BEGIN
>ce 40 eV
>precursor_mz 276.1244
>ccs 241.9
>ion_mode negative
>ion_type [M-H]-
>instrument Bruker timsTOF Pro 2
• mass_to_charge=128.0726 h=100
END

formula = C15H19NO4
smiles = O=C(NCC(C(=O)O)c1ccccc1)C1CCCOC1
name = 3-[(oxan-3-yl)formamido]-2-phenylpropanoic acid
